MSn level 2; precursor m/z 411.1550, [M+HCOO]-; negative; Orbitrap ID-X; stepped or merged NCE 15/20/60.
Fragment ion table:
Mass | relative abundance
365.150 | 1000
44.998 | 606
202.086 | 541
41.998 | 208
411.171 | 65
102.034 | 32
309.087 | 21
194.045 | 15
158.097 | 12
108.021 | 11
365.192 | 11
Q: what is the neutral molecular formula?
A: C21H22N2O4
Q: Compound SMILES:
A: O(C)c1cc2c(cc1C(=O)NCCc1c[nH]c3ccccc13)OCCCO2
